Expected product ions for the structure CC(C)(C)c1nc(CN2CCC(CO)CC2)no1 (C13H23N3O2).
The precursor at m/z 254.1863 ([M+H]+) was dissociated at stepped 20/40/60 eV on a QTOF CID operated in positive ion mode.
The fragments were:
strong (>30%): 128.108 [C7H14NO+]
medium (5-30%): 83.049 [C5H7O+] 110.097 [C7H12N+] 254.187 [C13H24N3O2+]
weak (<5%): 67.054 [C5H7+] 82.065 [C5H8N+] 95.073 [C6H9N+] 153.103 [C8H13N2O+]
